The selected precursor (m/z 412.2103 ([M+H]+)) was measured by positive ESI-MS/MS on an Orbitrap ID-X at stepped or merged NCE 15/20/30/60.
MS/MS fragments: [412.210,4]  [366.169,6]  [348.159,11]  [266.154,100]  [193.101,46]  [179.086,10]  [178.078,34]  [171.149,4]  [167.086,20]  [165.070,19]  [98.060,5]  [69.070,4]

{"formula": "C24H29NO5", "class": "Benzene and substituted derivatives / Biphenyls and derivatives", "smiles": "CCOC(=O)C(C)CC(Cc1ccc(-c2ccccc2)cc1)NC(=O)CCC(=O)O", "name": "Sacubitril"}
